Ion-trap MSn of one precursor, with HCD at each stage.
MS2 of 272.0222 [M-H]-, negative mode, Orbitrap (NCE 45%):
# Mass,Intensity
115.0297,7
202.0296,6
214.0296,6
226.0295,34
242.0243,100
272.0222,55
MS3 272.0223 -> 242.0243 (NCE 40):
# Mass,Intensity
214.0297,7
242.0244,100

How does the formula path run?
C13H7ClN3O2- -(NO)-> C13H7ClN2O-
Formula: C13H8ClN3O2
Smiles: O=[N+]([O-])c1ccc2nc(-c3ccc(Cl)cc3)[nH]c2c1
